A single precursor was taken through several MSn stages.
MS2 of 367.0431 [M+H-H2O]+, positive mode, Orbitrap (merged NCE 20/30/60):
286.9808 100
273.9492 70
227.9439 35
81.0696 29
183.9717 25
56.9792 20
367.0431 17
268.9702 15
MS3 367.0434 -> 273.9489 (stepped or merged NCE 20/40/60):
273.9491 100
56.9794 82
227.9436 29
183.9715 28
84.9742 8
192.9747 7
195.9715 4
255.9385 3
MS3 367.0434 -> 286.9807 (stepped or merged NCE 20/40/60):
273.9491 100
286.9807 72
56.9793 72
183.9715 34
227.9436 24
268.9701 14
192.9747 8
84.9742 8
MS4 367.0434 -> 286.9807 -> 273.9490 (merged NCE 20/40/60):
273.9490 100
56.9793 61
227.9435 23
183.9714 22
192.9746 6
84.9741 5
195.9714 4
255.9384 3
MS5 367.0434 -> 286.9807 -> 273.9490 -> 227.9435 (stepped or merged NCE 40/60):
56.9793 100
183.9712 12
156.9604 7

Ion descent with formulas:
C17H17Cl2N2OS+ -(C6H8)-> C11H9Cl2N2OS+
Question: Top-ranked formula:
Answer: C17H18Cl2N2O2S
Question: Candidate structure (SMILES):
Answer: CN(CC1(O)CCCC1)C(=O)c1csc(-c2ccc(Cl)cc2Cl)n1
